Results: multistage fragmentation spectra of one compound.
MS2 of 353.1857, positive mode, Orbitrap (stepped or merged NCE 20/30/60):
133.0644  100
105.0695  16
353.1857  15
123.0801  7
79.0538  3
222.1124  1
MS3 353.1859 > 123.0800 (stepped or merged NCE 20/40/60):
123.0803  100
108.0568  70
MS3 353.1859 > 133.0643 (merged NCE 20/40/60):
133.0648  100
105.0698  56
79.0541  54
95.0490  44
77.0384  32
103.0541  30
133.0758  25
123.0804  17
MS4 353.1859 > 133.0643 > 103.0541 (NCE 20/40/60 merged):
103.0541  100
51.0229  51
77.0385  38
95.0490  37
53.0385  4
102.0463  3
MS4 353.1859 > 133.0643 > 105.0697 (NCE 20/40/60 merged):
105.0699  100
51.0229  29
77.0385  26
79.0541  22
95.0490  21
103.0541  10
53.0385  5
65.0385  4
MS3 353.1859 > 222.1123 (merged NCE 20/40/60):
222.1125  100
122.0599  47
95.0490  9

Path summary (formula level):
C21H25N2O3+ -(C12H16N2O2)-> C9H9O+ -(CH2O)-> C8H7+
C21H25N2O3+ -(C12H16N2O2)-> C9H9O+ -(CO)-> C8H9+
Adduct: [M+H]+
Formula: C21H24N2O3
Smiles: c1cc(N2CC(CNC(=O)c3ccc(C)c(C)c3)CC2=O)ccc1OC
